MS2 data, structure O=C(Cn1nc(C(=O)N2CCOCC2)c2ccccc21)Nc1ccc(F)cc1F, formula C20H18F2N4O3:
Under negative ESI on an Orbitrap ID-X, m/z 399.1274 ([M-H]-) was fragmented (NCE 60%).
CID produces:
mz | abundance | ion
--- | --- | ---
86.0607 | 2 | C4H8NO-
102.0345 | 12 | C7H4N-
116.0139 | 11 | C7H2NO-
117.0455 | 10 | C7H5N2-
128.0314 | 4 | C6H4F2N-
129.0455 | 9 | C8H5N2-
136.0200 | 100 | C7H3FNO-
147.0560 | 13 | C8H7N2O-
154.0108 | 3 | C7H2F2NO-
157.0404 | 2 | C9H5N2O-
230.0936 | 9 | C12H12N3O2-
